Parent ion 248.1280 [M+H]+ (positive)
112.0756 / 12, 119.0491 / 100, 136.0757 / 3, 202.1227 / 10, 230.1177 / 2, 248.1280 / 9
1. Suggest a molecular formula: C14H17NO3
2. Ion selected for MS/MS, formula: C14H18NO3+
3. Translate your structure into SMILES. C(=O)(NC1CCC(C(=O)O)C1)c1cccc(C)c1
4. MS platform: Orbitrap ID-X
5. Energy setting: NCE 20%
